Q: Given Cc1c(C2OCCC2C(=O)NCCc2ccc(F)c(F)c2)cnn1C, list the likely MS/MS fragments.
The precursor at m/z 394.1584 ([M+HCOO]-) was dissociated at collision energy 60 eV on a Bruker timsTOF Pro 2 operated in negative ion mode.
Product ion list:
+++ [>30%]:
127.0367
++ [5-30%]:
107.0293 147.0561
